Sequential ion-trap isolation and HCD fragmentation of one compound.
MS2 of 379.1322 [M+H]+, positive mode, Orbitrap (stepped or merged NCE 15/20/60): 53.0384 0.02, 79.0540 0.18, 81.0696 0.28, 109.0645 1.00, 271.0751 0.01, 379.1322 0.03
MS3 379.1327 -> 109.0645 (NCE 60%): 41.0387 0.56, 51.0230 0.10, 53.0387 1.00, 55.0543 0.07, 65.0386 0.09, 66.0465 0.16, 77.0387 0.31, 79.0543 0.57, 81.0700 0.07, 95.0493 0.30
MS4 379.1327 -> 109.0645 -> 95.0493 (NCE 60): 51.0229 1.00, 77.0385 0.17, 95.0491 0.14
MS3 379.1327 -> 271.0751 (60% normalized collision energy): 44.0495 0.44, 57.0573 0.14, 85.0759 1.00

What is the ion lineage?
C18H23N2O5S+ -(C11H14N2O4S)-> C7H9O+ -(CH2)-> C6H7O+
C18H23N2O5S+ -(C7H8O)-> C11H15N2O4S+
FORMULA	C18H22N2O5S
SMILES	c1(S(=O)(=O)N2CCN(C(=O)C3=C(C)CCC3)CC2)ccc(C(=O)O)cc1
